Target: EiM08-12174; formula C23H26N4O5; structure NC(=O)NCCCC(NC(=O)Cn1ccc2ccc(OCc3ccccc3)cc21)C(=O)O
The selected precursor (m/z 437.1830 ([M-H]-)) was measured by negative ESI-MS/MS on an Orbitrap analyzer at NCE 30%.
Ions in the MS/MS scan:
41.9980 5 CNO-
131.0365 39
131.0815 100 C5H11N2O2-
132.0445 7 C8H6NO-
144.0446 8 C9H6NO-
145.0526 5
157.0612 4 C6H9N2O3-
174.0870 37 C6H12N3O3-
259.1307 6
303.1202 21 C15H17N3O4-
350.1857 9 C21H24N3O2-
394.1749 61 C22H24N3O4-
